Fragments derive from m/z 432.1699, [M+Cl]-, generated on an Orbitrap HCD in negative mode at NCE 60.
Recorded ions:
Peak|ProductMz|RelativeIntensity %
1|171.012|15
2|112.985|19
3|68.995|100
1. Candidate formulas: C13H29FN7O4P (+0.6 ppm), C22H27N3O4 (+0.9 ppm), C23H23N7 (-2.5 ppm), C25H26F3N (-3.1 ppm), C16H36N3O2PS2 (+4.6 ppm); 35 CHNOPSFCl formulas within 5 ppm
2. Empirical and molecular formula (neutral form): C22H27N3O4
3. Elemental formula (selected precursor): C22H27ClN3O4-
4. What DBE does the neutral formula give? 11
